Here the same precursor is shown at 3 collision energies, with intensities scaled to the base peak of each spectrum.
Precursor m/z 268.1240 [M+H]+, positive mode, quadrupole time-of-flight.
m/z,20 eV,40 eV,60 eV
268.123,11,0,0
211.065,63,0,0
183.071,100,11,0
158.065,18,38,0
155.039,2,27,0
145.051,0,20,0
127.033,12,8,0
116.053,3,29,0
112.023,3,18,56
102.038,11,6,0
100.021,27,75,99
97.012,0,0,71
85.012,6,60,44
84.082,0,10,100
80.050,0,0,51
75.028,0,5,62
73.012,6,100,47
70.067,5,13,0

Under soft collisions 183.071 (C7H11N4S+) leads; under hard collisions 84.082 (C5H10N+) leads.
Provide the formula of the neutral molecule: C11H17N5OS
What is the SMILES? CC(SCc1nnnn1C1CC1)C(=O)NC1CC1
